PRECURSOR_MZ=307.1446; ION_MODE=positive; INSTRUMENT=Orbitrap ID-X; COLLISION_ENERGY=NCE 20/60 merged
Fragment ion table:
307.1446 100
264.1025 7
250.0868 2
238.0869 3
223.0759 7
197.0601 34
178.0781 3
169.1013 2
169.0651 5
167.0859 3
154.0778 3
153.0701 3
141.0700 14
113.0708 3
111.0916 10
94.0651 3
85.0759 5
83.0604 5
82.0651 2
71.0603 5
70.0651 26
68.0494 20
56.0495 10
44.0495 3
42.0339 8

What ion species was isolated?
[M+H]+
Identify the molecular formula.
C19H18N2O2
What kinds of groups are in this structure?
secondary amine, aniline nitrogen, benzene ring, piperazine
Write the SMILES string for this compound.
c1c(N2CCNCC2)oc2c(-c3ccccc3)cccc2c1=O
